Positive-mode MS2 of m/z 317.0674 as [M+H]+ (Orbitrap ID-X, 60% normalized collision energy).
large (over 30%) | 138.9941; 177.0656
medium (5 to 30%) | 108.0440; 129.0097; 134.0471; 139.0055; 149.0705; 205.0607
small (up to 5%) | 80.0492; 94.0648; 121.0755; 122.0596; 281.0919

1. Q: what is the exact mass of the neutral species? 316.0615
2. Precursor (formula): C16H14ClN2O3+
3. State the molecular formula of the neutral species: C16H13ClN2O3
4. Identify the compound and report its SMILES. COc1cc(C)c2c(N)c(C(=O)c3ccc(Cl)cc3)oc2n1
